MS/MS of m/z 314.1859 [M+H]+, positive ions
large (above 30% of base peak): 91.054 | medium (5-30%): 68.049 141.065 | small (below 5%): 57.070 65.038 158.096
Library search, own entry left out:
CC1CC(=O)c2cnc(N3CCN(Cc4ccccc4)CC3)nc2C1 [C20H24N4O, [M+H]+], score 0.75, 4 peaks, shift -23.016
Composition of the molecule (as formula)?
C18H23N3O2
Major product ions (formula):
158.096 C11H12N+, 91.054 C7H7+, 68.049 C4H6N+, 57.070 C4H9+
Indicative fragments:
91.054 = benzyl/tropylium; 57.070 = butyl cation
Give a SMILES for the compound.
CC(C)(C)OC(=O)N1CC2CC1C(C#N)N2Cc1ccccc1
Instrument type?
Orbitrap ID-X
Collision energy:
60% (normalized)
